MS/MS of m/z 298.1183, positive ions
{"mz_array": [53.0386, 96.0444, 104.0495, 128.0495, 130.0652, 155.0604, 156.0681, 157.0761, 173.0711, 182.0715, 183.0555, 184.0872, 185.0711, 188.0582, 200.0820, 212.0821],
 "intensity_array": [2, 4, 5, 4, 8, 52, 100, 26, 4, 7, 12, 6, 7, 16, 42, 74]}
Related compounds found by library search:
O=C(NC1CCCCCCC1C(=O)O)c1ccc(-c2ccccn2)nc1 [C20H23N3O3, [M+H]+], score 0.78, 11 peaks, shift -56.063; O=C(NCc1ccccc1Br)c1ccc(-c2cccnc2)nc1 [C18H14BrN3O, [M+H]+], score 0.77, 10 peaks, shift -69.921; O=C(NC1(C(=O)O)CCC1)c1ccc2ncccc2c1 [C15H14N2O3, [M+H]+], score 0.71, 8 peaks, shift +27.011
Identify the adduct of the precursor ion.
[M+H]+
From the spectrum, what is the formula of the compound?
C16H15N3O3
Major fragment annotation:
212.0821 C12H10N3O+, 200.0820 C11H10N3O+, 188.0582 C10H8N2O2+, 185.0711 C11H9N2O+, 183.0555 C11H7N2O+, 157.0761 C10H9N2+, 156.0681 C10H8N2+, 155.0604 C10H7N2+
Assigned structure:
O=C(NCC1(C(=O)O)CC1)c1ccc(-c2ccccn2)nc1
Instrument:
Orbitrap ID-X
Energy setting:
NCE 60
